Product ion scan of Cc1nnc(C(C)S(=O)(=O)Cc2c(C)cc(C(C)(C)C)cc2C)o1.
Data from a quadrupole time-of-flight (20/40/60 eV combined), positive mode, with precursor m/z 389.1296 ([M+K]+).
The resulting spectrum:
105.0708:7[C8H9+] 119.0860:10[C9H11+] 133.1017:11 145.1010:20[C11H13+] 160.1245:17[C12H16+] 175.1489:67[C13H19+] 216.1035:10 389.1306:100[C18H26KN2O3S+]
